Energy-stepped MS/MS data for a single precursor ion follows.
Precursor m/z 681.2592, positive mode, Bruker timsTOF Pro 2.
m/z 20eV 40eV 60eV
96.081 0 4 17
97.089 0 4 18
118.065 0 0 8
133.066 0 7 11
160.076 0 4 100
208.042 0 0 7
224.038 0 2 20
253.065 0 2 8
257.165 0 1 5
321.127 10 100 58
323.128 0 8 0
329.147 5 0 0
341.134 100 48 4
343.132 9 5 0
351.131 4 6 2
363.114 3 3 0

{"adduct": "[2M+H]+", "fragments": "321.127 C16H21N2O3S+; 224.038 C10H10NO3S+; 160.076 C10H10NO+; 97.089 C6H11N+; 96.081 C6H10N+", "formula": "C16H21FN2O3S", "name": "1-{6-[(3-fluoro-3-methylpiperidin-1-yl)sulfonyl]-2,3-dihydro-1H-indol-1-yl}ethan-1-one", "smiles": "CC(=O)N1CCc2ccc(S(=O)(=O)N3CCCC(C)(F)C3)cc21"}
